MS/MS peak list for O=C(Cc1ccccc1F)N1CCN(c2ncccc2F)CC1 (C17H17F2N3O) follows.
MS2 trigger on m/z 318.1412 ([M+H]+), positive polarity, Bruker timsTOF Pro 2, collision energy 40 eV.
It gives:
182.1098	0.10
165.0832	0.02
139.0674	1.00
113.0516	0.02
112.0564	0.02
109.0454	0.50 (C7H6F+)
CCS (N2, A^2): 159.2
